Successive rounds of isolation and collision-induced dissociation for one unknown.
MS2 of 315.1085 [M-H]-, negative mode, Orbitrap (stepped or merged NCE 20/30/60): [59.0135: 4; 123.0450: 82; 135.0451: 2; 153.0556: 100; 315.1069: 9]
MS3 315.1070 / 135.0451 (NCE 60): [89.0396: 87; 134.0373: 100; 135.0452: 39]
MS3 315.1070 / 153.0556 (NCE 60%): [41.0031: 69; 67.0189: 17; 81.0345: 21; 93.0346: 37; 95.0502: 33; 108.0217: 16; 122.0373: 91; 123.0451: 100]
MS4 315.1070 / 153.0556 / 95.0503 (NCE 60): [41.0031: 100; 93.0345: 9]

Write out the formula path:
C14H19O8-, minus C6H12O6 gives C8H7O2-
C14H19O8-, minus C6H10O5 gives C8H9O3-, minus C2H2O2 gives C6H7O-
formula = C14H20O8
np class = Shikimates and Phenylpropanoids / Phenylethanoids (C6-C2) / Phenylethanoids
smiles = OCCc1ccc(OC2OC(CO)C(O)C(O)C2O)c(O)c1
name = 2-Hydroxy-4-(2-hydroxyethyl)phenyl-beta-D-glucopyranoside
